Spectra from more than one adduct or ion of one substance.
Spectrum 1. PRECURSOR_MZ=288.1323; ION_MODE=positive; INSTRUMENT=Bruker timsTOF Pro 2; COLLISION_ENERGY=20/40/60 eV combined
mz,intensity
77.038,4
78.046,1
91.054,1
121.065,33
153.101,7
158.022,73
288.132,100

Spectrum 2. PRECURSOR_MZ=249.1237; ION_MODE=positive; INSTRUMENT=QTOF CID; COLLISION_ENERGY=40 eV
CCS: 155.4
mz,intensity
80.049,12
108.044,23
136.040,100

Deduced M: 265.1431 from 288.1323 as [M+Na]+; 265.1430 from 249.1237 as [M+H-NH3]+.
- Neutral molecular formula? C13H19N3O3
- Fragment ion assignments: from the [M+Na]+ precursor, 158.022 C7H5NNaO2+, 153.101 C8H13N2O+
- Tentative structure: c1(C(=O)N(CCCC)CC(N)=O)ccc(C)[nH]c1=O
